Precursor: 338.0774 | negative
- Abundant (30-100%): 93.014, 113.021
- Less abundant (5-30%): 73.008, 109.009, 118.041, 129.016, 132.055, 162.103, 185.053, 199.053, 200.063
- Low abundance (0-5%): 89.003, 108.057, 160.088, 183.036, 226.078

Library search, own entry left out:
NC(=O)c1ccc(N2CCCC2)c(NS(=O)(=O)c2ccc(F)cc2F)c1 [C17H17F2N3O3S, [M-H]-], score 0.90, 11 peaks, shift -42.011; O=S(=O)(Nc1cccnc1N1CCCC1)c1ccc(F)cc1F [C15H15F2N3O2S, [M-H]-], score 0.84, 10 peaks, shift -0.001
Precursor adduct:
[M-H]-
Which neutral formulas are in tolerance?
C15H15F2N3O2S (-1.9 ppm), C9H14F5N3O5 (-2.0 ppm), C7H14ClF4N7O2 (+3.9 ppm); 86 CHNOPSFCl formulas within 10 ppm
Assigned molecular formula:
C15H15F2N3O2S
Annotate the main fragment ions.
118.041 C6H4N3-, 113.021 C6H3F2-, 93.014 C6H2F-
Key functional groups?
sulfonamide, benzene ring, pyridine, pyrrolidine, aryl fluoride
Best-matching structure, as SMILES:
O=S(=O)(Nc1cccnc1N1CCCC1)c1cc(F)ccc1F
Which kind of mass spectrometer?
Bruker timsTOF Pro 2
CE:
60 eV
CCS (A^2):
171.1
